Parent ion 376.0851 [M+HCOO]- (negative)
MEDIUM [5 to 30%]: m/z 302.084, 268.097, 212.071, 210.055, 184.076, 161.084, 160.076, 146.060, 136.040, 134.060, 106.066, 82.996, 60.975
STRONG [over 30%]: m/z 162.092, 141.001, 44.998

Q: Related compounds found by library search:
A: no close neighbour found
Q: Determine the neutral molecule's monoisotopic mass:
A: 331.0878
Q: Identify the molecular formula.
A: C17H17NO4S
Q: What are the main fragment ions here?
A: 162.092 C10H12NO-; 141.001 C6H5O2S-; 44.998 CHO2-
Q: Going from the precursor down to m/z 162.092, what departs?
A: C8H6O5S
Q: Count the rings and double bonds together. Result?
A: 10
Q: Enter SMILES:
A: c1cc(C)c(NC(=O)CC)cc1C(=O)OCC(=O)c1cccs1
Q: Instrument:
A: Orbitrap ID-X
Q: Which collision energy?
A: NCE 60
